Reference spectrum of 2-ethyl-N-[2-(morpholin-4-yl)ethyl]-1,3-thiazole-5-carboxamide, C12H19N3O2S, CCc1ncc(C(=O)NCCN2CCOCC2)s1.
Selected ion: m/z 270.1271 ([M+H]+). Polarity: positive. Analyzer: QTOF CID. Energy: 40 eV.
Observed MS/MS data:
```
112.022 (100) (C5H6NS+);
114.092 (4) (C6H12NO+);
140.017 (97) (C6H6NOS+);
183.059 (78) (C8H11N2OS+);
185.057 (5)
```
Ion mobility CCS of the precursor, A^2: 163.8
